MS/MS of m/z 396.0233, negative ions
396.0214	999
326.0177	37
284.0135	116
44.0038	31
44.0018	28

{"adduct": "[M-H]-", "formula": "C16H10ClF6NO2", "smiles": "O=C(Nc1ccc(C(O)(C(F)(F)F)C(F)(F)F)cc1)c1ccccc1Cl", "instrument": "Orbitrap ID-X", "collision_energy": "NCE 20"}
